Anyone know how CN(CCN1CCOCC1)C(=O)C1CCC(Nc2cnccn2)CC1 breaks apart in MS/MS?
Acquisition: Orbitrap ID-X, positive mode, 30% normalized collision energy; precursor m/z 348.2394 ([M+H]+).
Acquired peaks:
   mass/charge         Height     annotation
============================================
       114.091          0.349       C6H12NO+
       166.122          0.081      C10H16NO+
       186.102          0.033      C11H12N3+
       261.171          1.000     C14H21N4O+
